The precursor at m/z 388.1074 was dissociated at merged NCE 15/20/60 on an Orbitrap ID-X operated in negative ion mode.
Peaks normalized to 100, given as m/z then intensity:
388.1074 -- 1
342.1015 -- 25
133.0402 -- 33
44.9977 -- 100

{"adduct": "[M+HCOO]-", "precursor_ion": "C19H19ClN3O4-", "fragments": "342.1015 C18H17ClN3O2-; 133.0402 C7H5N2O-", "neutral_losses": "CH2O2 (formic acid from the adduct) to 342.1015", "formula": "C18H18ClN3O2", "rdbe": "11", "groups": "amide, benzene ring, furan, pyrazole, aryl chloride", "smiles": "O=C(CCc1cccc(Cl)c1)NCCn1cc(-c2ccoc2)cn1"}
